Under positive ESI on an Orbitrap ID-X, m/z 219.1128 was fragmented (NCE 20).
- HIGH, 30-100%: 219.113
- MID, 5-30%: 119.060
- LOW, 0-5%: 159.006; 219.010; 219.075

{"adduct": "[M+H]+", "candidate_formulas": "C12H14N2O2 (0.0 ppm), C7H15ClN6 (+3.9 ppm)", "formula": "C12H14N2O2", "fragments": "119.060 C7H7N2+", "smiles": "CC(C)C(C(=O)O)n1cnc2ccccc21"}
